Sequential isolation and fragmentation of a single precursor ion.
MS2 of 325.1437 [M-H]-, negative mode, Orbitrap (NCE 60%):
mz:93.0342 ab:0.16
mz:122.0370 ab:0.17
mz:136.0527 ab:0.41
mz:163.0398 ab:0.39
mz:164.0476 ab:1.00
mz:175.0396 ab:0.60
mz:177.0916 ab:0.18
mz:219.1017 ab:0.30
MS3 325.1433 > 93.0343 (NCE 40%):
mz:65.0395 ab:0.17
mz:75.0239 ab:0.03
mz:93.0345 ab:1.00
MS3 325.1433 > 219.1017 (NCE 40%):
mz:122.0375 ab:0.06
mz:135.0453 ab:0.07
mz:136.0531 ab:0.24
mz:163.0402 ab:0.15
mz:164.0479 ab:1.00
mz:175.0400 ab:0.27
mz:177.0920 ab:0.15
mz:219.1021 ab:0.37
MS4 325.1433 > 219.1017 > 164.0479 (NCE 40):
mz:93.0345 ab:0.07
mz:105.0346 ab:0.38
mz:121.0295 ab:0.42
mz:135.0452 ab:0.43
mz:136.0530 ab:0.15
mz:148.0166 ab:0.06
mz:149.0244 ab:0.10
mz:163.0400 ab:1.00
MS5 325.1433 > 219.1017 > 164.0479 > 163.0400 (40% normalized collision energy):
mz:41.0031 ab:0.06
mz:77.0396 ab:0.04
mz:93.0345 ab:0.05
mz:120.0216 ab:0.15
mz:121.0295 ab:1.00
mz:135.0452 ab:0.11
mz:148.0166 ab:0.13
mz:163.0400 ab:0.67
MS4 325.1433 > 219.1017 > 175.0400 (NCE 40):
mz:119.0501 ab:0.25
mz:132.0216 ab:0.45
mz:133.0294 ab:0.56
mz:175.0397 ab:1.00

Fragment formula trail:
C20H21O4- -(C14H16O3)-> C6H5O-
C20H21O4- -(C7H6O)-> C13H15O3- -(C4H7)-> C9H8O3- -(H)-> C9H7O3-
C20H21O4- -(C7H6O)-> C13H15O3- -(C3H8)-> C10H7O3-
{"formula": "C20H22O4", "class": "Linear 1,3-diarylpropanoids / Chalcones and dihydrochalcones", "smiles": "CC(C)=CCc1c(O)ccc(C(=O)CCc2ccc(O)cc2)c1O"}
